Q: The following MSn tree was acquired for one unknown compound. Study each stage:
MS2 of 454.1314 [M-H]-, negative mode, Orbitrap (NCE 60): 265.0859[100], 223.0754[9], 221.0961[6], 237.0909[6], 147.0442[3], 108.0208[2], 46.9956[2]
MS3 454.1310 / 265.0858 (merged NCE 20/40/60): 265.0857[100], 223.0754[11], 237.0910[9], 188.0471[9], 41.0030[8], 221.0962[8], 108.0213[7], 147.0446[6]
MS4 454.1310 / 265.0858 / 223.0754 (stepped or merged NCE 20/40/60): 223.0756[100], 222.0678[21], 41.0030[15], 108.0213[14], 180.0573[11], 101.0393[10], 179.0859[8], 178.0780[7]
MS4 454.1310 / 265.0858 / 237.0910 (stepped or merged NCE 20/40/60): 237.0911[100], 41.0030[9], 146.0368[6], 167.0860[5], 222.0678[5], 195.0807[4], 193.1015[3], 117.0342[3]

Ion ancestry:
C24H24NO6S-, minus C7H11NO3S gives C17H13O3-, minus C2H2O gives C15H11O2-
C24H24NO6S-, minus C7H11NO3S gives C17H13O3-, minus CO gives C16H13O2-
Molecular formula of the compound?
C24H25NO6S
Predicted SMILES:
CSCCC(NC(=O)COc1ccc2c(C)c(Cc3ccccc3)c(=O)oc2c1)C(=O)O
What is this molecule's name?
EiM07-17099
